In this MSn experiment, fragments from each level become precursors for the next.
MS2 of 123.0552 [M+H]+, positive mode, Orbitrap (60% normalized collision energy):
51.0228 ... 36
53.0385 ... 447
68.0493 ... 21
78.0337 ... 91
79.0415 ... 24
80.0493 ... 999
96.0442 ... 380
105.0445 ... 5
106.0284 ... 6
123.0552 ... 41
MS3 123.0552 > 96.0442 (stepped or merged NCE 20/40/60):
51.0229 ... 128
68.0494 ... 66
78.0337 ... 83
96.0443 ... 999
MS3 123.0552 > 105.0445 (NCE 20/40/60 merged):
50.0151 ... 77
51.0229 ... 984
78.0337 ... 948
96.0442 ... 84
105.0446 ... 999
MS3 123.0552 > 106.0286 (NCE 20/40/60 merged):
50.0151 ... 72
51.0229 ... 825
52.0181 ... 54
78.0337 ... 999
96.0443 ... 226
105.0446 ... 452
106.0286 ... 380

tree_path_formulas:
C6H7N2O+ -(CHN)-> C5H6NO+
C6H7N2O+ -(H2O)-> C6H5N2+
C6H7N2O+ -(H3N)-> C6H4NO+
{"formula": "C6H6N2O", "class": "Pyridinecarboxylic acids and derivatives", "smiles": "NC(=O)c1cccnc1", "name": "nicotinamide", "reported_from": "Homo sapiens, Crocus sativus and 4 more"}
